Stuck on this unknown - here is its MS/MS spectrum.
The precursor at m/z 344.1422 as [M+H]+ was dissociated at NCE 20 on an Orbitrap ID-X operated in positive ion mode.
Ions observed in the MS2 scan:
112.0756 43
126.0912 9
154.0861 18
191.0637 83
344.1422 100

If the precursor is [M+H]+, then M = 344.1422 - 1.0073 = 343.1349 Da.
Even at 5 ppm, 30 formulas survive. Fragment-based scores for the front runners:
C10H17N9O5 -1.0 ppm, 100%
C18H21N3O2S -1.5 ppm, 100%
C12H20F3N3O5 -1.7 ppm, 100%
C13H24F2NO5P -3.2 ppm, 100%
C9H20F2N7O3P +4.6 ppm, 100%
Fragment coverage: C18H21N3O2S equals C10H17N9O5. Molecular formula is C18H21N3O2S (-1.5 ppm, RDBE 10).
Here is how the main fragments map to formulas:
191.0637 C10H11N2S+, loss of C8H11NO2
154.0861 C8H12NO2+, loss of C10H10N2S
126.0912 C7H12NO+, loss of C11H10N2OS
112.0756 C6H10NO+, loss of C12H12N2OS
Each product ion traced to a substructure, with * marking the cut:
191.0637 *Nc1nc(-c2ccccc2C)cs1
154.0861 *C(=O)C1CCN(C(C)=O)CC1
126.0912 *C1CCN(C(C)=O)CC1
This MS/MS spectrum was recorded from C1CC(C(=O)Nc2nc(-c3ccccc3C)cs2)CCN1C(C)=O, which has the formula C18H21N3O2S.
